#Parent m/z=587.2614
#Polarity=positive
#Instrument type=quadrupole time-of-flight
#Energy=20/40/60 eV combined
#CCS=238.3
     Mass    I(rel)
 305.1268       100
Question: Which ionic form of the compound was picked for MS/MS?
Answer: [2M+Na]+
Question: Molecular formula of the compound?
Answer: C17H18N2O2
Question: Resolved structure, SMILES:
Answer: O=C(Cn1ccccc1=O)NC(c1ccccc1)C1CC1
Question: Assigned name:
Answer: N-[cyclopropyl(phenyl)methyl]-2-(2-oxo-1,2-dihydropyridin-1-yl)acetamide
